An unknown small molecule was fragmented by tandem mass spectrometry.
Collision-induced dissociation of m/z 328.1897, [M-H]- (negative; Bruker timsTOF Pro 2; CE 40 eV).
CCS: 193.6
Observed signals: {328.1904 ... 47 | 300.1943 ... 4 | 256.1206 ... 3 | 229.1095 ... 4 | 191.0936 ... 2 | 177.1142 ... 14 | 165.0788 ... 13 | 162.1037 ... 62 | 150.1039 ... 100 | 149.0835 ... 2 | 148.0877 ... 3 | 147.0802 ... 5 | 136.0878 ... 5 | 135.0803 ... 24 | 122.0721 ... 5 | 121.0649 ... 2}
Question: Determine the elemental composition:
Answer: C16H23N7O
Question: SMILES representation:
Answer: CCc1nc(C2CCN(C(=O)c3cnc(N(C)C)cn3)CC2)n[nH]1
